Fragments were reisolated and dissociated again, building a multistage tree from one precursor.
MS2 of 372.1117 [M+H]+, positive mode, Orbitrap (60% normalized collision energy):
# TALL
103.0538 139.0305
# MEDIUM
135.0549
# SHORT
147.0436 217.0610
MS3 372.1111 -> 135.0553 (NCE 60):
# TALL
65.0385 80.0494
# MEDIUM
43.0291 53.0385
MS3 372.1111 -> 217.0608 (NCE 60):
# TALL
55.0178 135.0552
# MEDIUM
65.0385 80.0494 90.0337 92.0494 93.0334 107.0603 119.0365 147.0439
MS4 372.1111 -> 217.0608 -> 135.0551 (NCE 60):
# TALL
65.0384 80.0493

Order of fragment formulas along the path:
C19H19ClN3O3+ -(C12H12ClNO2)-> C7H7N2O+
C19H19ClN3O3+ -(C8H10ClN)-> C11H9N2O3+ -(C4H2O2)-> C7H7N2O+
FORMULA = C19H18ClN3O3
SMILES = O=C(CCC(=O)Nc1noc2ccccc12)NCCc1ccc(Cl)cc1
NAME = N-(1,2-BENZOXAZOL-3-YL)-N'-[2-(4-CHLOROPHENYL)ETHYL]BUTANEDIAMIDE
